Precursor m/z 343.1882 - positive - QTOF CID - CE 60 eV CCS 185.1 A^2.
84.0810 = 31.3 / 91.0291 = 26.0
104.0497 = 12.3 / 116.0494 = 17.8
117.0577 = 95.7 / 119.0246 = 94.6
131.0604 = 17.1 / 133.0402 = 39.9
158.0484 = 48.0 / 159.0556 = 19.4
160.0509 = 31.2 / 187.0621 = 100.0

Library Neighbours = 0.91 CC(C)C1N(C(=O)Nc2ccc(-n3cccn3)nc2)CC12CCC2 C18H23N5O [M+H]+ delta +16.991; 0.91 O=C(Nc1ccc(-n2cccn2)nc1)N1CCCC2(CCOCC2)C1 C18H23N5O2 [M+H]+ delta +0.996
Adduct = [M+H]+
Formula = C17H22N6O2
Groups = amide; urea; pyridine; piperidine; pyrazole
Smiles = C1CC(C(=O)NCC)CN(C(=O)Nc2ccc(-n3cccn3)nc2)C1
